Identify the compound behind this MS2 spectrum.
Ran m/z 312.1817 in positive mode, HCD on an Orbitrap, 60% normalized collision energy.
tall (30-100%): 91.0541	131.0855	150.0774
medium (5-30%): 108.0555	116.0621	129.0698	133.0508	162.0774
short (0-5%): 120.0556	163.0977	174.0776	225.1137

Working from [M+H]+: M = 312.1817 - 1.0073 = 311.1744 Da.
5 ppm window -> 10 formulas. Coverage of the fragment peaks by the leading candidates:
C17H21N5O -0.6 ppm, 100%
C17H29NS2 +0.9 ppm, 40%
C14H22FN5O2 -4.3 ppm, 97%
Since C17H21N5O explains more fragment intensity than any rival, it was chosen (-0.6 ppm, RDBE 10).
Given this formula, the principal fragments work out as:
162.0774 C7H8N5+, loss of C10H14O
150.0774 C6H8N5+, loss of C11H14O
133.0508 C6H5N4+, loss of C11H17NO
131.0855 C10H11+, loss of C7H11N5O
91.0541 C7H7+, loss of C10H15N5O
Fragment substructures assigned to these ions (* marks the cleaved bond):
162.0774 *CNc1ncnc2c1ncn2C
150.0774 *Nc1ncnc2c1ncn2C
133.0508 *c1ncnc2c1ncn2C
131.0855 *CC(*)(CC)c1ccccc1
Solution: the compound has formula C17H21N5O and SMILES CCC(CNc1ncnc2c1ncn2C)(OC)c1ccccc1.
